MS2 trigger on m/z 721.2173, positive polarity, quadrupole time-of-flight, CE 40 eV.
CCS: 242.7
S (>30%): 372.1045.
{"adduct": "[2M+Na]+", "formula": "C18H20FNO3S"}
